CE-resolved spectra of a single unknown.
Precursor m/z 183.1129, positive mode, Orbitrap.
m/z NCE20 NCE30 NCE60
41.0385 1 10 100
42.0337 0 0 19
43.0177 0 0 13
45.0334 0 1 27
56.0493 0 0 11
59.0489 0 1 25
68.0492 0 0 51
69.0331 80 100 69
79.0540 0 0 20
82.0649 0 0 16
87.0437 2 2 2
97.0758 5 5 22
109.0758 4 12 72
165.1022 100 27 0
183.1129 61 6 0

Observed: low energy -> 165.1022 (C9H13N2O+) base peak; high energy -> 41.0385 (C3H5+) base peak.
{"adduct": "[M+H]+", "fragments": "165.1022 C9H13N2O+; 109.0758 C6H9N2+; 97.0758 C5H9N2+; 69.0331 C4H5O+; 59.0489 C3H7O+; 45.0334 C2H5O+; 43.0177 C2H3O+; 41.0385 C3H5+", "formula": "C9H14N2O2", "smiles": "Cc1cc(C)n(CC(C)C(=O)O)n1"}
